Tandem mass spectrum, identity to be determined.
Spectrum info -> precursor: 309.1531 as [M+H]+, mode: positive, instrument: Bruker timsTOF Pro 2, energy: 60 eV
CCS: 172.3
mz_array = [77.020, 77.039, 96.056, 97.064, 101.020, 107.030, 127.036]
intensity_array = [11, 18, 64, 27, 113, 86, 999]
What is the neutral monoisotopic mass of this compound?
308.1449
Calculated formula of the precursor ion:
C15H19F2N4O+
Base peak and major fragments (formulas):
127.036 C7H5F2+, 107.030 C7H4F+, 96.056 C4H6N3+
Propose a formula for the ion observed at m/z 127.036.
C7H5F2+
What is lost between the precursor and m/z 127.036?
C8H14N4O
Which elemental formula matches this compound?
C15H18F2N4O
Calculate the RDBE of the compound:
8
Can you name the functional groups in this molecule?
urea; benzene ring; pyrazole; aryl fluoride
Output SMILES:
c1nn(Cc2cc(F)ccc2F)c(NC(=O)NC(C)C)c1C
What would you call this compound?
1-{1-[(2,5-difluorophenyl)methyl]-4-methyl-1H-pyrazol-5-yl}-3-(propan-2-yl)urea
